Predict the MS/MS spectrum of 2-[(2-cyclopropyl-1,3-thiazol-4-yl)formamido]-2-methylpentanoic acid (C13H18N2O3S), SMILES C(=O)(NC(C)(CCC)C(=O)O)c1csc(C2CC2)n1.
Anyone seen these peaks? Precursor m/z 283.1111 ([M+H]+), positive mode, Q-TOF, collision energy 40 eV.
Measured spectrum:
80.050, 3.7 | 86.097, 3.2 | 97.011, 9.6 | 124.022, 16.4 | 151.033, 2.6 | 152.017, 100.0 | 154.013, 5.2
Ion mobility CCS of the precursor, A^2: 167.3
